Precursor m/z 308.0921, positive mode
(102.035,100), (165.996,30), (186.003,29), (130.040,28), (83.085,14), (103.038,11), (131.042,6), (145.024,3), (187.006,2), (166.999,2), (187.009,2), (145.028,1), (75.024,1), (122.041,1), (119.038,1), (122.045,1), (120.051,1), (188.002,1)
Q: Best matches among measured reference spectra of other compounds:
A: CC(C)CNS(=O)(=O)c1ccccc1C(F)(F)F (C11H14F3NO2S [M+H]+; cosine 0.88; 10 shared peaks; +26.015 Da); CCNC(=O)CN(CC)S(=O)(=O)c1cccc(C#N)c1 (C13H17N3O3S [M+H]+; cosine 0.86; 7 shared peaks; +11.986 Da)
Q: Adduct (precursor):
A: [M+H]+
Q: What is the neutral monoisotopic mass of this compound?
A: 307.0854
Q: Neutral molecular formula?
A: C13H16F3NO2S
Q: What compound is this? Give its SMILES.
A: O=S(=O)(NCC1CCCC1)c1ccccc1C(F)(F)F
Q: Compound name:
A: N-(cyclopentylmethyl)-2-(trifluoromethyl)benzene-1-sulfonamide
Q: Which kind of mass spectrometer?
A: Bruker timsTOF Pro 2
Q: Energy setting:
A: 40 eV
Q: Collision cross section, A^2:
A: 161.0
